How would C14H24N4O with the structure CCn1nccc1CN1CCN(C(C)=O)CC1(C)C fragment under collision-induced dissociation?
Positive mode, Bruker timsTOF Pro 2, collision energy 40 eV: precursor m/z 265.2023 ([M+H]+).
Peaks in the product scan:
intense: m/z 81.045 [C4H5N2+],109.076 [C6H9N2+]
moderate: m/z 140.108 [C8H14NO+]
Ion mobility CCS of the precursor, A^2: 163.4
